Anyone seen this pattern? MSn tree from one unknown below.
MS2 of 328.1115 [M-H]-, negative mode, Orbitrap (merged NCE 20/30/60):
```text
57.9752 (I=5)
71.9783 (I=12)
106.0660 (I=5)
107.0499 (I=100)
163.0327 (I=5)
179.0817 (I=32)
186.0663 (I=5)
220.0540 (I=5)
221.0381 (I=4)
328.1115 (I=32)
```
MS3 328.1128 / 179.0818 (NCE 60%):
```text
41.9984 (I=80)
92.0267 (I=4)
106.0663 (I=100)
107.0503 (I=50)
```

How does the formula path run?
C17H18N3O2S-, minus C8H7NS gives C9H11N2O2-
1. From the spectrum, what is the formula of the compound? C17H19N3O2S
2. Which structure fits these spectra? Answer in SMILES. Cc1cccc(OCC(=O)NNC(=S)NCc2ccccc2)c1
